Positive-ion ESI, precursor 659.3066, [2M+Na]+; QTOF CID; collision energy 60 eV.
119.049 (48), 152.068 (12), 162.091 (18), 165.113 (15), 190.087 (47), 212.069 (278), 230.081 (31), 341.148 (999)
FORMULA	C17H22N2O4
FRAGMENTS	341.148 C17H22N2NaO4+, 212.069 C11H11NNaO2+, 190.087 C11H12NO2+, 119.049 C8H7O+
SMILES	Cc1ccc(C(=O)N(C)CC(=O)N2CCCC(C(=O)O)C2)cc1
